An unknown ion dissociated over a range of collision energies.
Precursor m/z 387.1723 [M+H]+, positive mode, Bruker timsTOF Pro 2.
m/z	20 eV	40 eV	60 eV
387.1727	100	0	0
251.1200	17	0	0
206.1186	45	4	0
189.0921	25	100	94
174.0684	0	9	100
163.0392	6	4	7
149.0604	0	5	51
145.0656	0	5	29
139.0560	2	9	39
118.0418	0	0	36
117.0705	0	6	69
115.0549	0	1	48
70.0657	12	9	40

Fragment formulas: 251.1200 C13H16FN2O2+, 139.0560 C8H8FO+, 118.0418 C8H6O+, 70.0657 C4H8N+. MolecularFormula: C21H23FN2O4. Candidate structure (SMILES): COc1cc(F)cc(CNC(=O)N2CCCC2c2cccc3c2OCCO3)c1.
